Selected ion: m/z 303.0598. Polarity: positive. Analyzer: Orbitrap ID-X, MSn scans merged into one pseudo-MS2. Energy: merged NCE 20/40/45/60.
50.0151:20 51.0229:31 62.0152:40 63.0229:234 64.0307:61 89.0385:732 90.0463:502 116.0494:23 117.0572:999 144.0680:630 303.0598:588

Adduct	[M+H]+
Candidate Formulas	C15H11FN2O2S (0.0 ppm), C15H8F6 (-1.6 ppm), C9H17Cl2FN4S (-3.2 ppm), C12H9F3N2O4 (+3.6 ppm), C10H6N8O4 (+4.4 ppm); 32 CHNOPSFCl formulas within 5 ppm
Formula	C15H11FN2O2S
Groups	sulfonamide; benzene ring; pyridine; aryl fluoride
Smiles	O=S(=O)(Nc1cnc2ccccc2c1)c1ccc(F)cc1
Name	4-FLUORO-N-(QUINOLIN-3-YL)BENZENESULFONAMIDE
